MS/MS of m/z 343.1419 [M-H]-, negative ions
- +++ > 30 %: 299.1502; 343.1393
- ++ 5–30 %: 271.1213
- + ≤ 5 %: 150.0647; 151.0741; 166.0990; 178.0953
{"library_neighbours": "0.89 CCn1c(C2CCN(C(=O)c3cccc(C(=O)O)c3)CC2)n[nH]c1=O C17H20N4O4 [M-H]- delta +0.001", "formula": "C17H20N4O4", "fragments": "299.1502 C16H19N4O2-; 271.1213 C14H15N4O2-; 166.0990 C8H12N3O-", "neutral_losses": "CO2 (carbon dioxide) to 299.1502", "smiles": "CCn1c(C2CCN(C(=O)c3ccc(C(=O)O)cc3)CC2)n[nH]c1=O", "instrument": "Bruker timsTOF Pro 2", "collision_energy": "stepped 20/40/60 eV", "ccs": "218.8"}
